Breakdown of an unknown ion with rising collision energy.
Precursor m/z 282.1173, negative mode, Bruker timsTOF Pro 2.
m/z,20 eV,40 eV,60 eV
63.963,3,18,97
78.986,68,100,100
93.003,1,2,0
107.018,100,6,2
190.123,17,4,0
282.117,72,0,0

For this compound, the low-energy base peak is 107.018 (C3H7O2S-) and the high-energy base peak is 78.986 (CH3O2S-).
Precursor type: [M-H]-. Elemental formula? C14H21NO3S. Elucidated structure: CCS(=O)(=O)CC(=O)NCc1cccc(C(C)C)c1.
